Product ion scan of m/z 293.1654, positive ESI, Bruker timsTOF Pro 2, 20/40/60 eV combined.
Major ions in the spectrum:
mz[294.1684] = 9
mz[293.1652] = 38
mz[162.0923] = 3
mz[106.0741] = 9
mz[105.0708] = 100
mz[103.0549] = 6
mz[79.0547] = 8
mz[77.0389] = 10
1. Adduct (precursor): [M+H]+
2. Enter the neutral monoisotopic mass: 292.1576
3. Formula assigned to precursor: C19H21N2O+
4. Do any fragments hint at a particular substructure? 77.0389 = phenyl
5. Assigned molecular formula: C19H20N2O
6. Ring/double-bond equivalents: 11
7. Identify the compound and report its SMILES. Cc1ccccc1CN(C)C(=O)NCC#Cc1ccccc1
8. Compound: 3-methyl-3-[(2-methylphenyl)methyl]-1-(3-phenylprop-2-yn-1-yl)urea
